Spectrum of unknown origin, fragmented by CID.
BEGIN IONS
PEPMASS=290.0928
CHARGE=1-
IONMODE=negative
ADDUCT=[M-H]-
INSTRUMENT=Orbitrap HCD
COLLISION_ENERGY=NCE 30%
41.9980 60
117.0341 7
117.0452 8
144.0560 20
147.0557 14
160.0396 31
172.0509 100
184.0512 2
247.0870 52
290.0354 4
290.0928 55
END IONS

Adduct [M-H]- -> M = 290.0928 + 1.0073 = 291.1001 Da
5 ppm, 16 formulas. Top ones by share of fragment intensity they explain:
C17H13N3O2 -2.4 ppm, 100%
C8H15FN7O2P -2.8 ppm, 100%
C10H10FN9O +2.9 ppm, 72%
C10H18F4NO2P -3.6 ppm, 80%
C11H18ClF4NO -4.2 ppm, 80%
Tie-break: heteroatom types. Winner C17H13N3O2 (-2.4 ppm, RDBE 13); runner-up C8H15FN7O2P needs more element kinds.
Given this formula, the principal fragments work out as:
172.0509 C9H6N3O-, loss of C8H6O
160.0396 C9H6NO2-, loss of C8H6N2
144.0560 C8H6N3-, loss of C9H6O2
117.0452 C7H5N2-, loss of C10H7NO2
41.9980 CNO-, loss of C16H12N2O; cyanate
Result: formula C17H13N3O2, SMILES O=C(NCc1nc2ccccc2[nH]1)c1coc2ccccc12
